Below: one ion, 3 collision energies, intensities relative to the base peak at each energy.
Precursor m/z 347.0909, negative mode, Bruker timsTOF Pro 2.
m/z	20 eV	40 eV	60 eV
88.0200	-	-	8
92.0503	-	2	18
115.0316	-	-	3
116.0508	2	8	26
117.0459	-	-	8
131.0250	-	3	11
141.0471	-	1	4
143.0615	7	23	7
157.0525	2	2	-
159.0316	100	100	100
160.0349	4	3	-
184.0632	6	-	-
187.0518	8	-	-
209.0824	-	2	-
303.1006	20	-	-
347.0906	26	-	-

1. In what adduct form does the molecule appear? [M-H]-
2. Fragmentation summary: 303.1006 C16H11N6O-; 159.0316 C7H3N4O-; 143.0615 C9H7N2-
3. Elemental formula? C17H12N6O3
4. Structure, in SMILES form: O=C(O)c1cc(C(=O)Nc2ccc3[nH]nnc3c2)n(-c2ccccc2)n1
5. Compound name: 5-[(1H-1,2,3-benzotriazol-5-yl)carbamoyl]-1-phenyl-1H-pyrazole-3-carboxylic acid
